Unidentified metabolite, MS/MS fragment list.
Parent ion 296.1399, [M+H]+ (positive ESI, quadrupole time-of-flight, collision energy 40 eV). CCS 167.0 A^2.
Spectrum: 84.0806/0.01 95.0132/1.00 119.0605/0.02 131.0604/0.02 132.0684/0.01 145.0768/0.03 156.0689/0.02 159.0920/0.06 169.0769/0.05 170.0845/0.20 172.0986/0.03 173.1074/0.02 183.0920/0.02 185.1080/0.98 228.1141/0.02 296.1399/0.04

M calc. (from [M+H]+): 296.1399 - 1.0073 = 295.1326 Da
My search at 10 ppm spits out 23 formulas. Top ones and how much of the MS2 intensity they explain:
C8H19FN7O2P +1.5 ppm, 98%
C17H17N3O2 +1.9 ppm, 99%
C14H18FN3O3 -2.0 ppm, 95%
C14H21N3O2S -9.6 ppm, 95%
On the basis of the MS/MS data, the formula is C17H17N3O2 (+1.9 ppm; 11 rings and double bonds).
Fragment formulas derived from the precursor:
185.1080 C12H13N2+, loss of C5H5NO2
172.0986 C11H12N2+, loss of C6H6NO2
170.0845 C11H10N2+, loss of C6H8NO2
169.0769 C11H9N2+, loss of C6H9NO2
159.0920 C10H11N2+, loss of C7H7NO2
145.0768 C9H9N2+, loss of C8H9NO2
95.0132 C5H3O2+, loss of C12H15N3
For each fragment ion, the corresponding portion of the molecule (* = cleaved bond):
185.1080 *CCCC(C*)c1nc2ccccc2[nH]1
95.0132 *C(=O)c1ccoc1
This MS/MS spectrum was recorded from O=C(c1ccoc1)N1CCCC(c2nc3ccccc3[nH]2)C1, which has the formula C17H17N3O2.
